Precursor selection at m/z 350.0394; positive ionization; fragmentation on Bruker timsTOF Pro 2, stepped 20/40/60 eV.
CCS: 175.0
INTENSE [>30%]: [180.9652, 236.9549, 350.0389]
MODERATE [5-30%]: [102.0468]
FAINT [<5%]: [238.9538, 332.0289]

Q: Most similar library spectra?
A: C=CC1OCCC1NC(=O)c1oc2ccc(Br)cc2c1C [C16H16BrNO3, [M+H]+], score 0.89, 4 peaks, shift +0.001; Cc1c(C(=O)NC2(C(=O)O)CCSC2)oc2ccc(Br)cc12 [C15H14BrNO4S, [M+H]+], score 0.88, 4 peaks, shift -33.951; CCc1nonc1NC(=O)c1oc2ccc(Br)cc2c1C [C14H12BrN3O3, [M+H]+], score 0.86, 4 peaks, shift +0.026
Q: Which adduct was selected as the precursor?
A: [M+H]+
Q: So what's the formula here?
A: C16H16BrNO3
Q: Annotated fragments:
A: 236.9549 C10H6BrO2+, 180.9652 C8H6Br+, 102.0468 C8H6+
Q: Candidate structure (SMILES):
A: Cc1cc(Br)c2oc(C(=O)N3CC(O)(C4CC4)C3)cc2c1
